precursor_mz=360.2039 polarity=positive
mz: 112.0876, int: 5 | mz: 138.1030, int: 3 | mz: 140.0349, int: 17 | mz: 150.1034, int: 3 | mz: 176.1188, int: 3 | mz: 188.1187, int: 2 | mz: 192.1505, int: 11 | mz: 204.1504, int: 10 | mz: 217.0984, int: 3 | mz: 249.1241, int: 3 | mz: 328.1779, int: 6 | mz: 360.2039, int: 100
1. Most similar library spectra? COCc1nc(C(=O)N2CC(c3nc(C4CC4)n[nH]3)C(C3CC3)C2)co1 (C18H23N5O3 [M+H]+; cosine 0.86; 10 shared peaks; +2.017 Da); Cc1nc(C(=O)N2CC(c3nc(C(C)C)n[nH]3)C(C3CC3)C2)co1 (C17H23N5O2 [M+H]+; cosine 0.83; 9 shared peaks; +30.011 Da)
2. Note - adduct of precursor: [M+H]+
3. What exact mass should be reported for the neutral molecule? 359.1957
4. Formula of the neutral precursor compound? C18H25N5O3
5. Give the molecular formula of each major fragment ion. 328.1779 C17H22N5O2+, 204.1504 C12H18N3+, 192.1505 C11H18N3+, 176.1188 C10H14N3+, 140.0349 C6H6NO3+, 112.0876 C5H10N3+
6. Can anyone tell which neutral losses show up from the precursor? CH4O (methanol) to 328.1779
7. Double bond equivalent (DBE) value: 9
8. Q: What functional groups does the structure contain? amide; methoxy; pyrrolidine
9. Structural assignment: COCc1nc(C(=O)N2CC(c3nc(C(C)C)n[nH]3)C(C3CC3)C2)co1
10. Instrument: Bruker timsTOF Pro 2
11. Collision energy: stepped 20/40/60 eV
12. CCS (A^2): 184.8
